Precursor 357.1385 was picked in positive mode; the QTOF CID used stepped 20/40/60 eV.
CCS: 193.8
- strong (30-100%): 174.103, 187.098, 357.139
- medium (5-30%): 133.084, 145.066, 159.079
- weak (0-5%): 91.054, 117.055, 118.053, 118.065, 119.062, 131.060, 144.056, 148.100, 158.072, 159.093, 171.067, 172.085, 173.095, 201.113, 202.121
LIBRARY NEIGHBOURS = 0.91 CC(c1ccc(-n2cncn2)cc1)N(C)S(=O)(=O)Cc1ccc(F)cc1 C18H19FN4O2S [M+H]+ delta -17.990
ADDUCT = [M+H]+
CANDIDATE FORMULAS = C18H20N4O2S (+1.5 ppm), C10H19ClF2N8O2 (+6.9 ppm), C11H20F3N6O2P (-7.1 ppm), C15H30ClO3PS (-8.3 ppm), C17H19F3N2O3 (-10.0 ppm); 84 CHNOPSFCl formulas within 10 ppm
FORMULA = C18H20N4O2S
PRECURSOR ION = C18H21N4O2S+
FRAGMENTS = 187.098 C10H11N4+, 174.103 C10H12N3+
SMILES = CC(c1ccc(-n2cncn2)cc1)N(C)S(=O)(=O)Cc1ccccc1
